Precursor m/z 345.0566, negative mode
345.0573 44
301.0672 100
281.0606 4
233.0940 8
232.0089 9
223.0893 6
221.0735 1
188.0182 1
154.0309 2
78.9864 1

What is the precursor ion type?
[M-H]-
Molecule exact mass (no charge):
346.0635
Elemental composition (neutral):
C13H15FN2O6S
The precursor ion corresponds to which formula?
C13H14FN2O6S-
Main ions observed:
301.0672 C12H14FN2O4S-, 281.0606 C12H13N2O4S-, 223.0893 C11H12FN2O2-
Can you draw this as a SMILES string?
CS(=O)(=O)Nc1cc(C(=O)N2CCOCC2C(=O)O)ccc1F
Instrument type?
Bruker timsTOF Pro 2
Which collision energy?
20 eV
CCS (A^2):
170.7
